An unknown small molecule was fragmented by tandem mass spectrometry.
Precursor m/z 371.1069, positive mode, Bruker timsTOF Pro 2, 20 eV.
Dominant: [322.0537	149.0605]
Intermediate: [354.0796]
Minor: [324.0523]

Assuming [M+NH4]+, what neutral mass results? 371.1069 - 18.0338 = 353.0731 Da.
Mass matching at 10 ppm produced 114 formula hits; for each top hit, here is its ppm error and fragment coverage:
C14H18F3NO2S2 -0.1 ppm, 98%
C12H15N7O2S2 +0.6 ppm, 98%
C19H15NO4S +2.5 ppm, 98%
Equal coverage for C19H15NO4S and C12H15N7O2S2 in the MS/MS; the formula we report is C19H15NO4S (+2.5 ppm, RDBE 13).
What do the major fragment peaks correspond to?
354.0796 C19H16NO4S+, loss of ammonia from the adduct (H3N)
322.0537 C18H12NO3S+, loss of CH7NO
149.0605 C9H9O2+, loss of C10H10N2O2S
Candidate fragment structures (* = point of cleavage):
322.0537 *C(=O)c1cccc(CN2c3cccc4cccc(c34)S2(=O)=O)c1
149.0605 *Cc1cccc(C(=O)OC)c1
Everything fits O=C(OC)c1cccc(CN2c3cccc4cccc(c34)S2(=O)=O)c1, a C19H15NO4S molecule.
